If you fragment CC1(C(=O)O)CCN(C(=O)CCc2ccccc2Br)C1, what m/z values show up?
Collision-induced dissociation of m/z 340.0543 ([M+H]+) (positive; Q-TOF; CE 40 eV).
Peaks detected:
big peaks, > 30 %: [84.0810 [C5H10N+]	104.0623 [C8H8+]	112.0759 [C6H10NO+]	130.0867 [C6H12NO2+]	182.9807 [C8H8Br+]]
mid-size peaks, 5–30 %: [103.0544 [C8H7+]	168.9652 [C7H6Br+]]
